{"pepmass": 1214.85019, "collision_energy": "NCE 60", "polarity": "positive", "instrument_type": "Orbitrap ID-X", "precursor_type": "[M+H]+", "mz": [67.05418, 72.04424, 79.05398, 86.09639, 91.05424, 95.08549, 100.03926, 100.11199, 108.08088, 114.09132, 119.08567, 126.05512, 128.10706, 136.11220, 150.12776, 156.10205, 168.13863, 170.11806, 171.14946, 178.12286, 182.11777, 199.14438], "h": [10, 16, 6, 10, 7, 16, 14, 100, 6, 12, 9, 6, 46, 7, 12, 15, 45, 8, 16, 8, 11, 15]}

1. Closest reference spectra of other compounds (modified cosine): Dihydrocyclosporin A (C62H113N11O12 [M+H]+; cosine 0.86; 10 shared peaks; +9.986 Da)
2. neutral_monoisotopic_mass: 1213.8414
3. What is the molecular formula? C63H111N11O12
4. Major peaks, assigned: 95.08549 C7H11+; 86.09639 C5H12N+; 67.05418 C5H7+
5. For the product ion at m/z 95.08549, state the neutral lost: C56H101N11O12
6. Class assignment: Organic acids and derivatives > Peptidomimetics > Peptoid-peptide hybrids
7. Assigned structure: C=CC=CCC(C)C(O)C1C(=O)NC(CC)C(=O)N(C)CC(=O)N(C)C(CC(C)C)C(=O)NC(C(C)C)C(=O)N(C)C(CC(C)C)C(=O)NC(C)C(=O)NC(C)C(=O)N(C)C(CC(C)C)C(=O)N(C)C(CC(C)C)C(=O)N(C)C(C(C)C)C(=O)N1C
8. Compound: Voclosporin
